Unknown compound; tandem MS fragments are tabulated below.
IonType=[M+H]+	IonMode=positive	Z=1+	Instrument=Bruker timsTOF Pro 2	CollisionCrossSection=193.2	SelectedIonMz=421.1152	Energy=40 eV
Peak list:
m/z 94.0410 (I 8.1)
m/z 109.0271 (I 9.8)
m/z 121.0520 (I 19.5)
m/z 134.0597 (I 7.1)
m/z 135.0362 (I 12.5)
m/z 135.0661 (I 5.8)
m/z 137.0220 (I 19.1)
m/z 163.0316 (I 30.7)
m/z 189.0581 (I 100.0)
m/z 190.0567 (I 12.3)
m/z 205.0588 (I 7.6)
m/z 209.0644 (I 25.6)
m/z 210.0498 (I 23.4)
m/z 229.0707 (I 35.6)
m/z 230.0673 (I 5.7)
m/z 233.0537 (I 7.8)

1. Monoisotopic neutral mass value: 420.1070
2. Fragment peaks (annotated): 233.0537 C12H7F2N2O+; 190.0567 C7H7F3N3+; 163.0316 C8H4FN2O+; 109.0271 C4H4F3+
3. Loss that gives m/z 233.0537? C5H6F2N6
4. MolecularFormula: C17H12F4N8O
5. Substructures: benzene ring, pyrrolidine, trifluoromethyl, aryl fluoride
6. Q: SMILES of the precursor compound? Fc1ccc(-c2noc(C3(C(F)(F)F)CCN(c4nccn5nnnc45)C3)n2)cc1
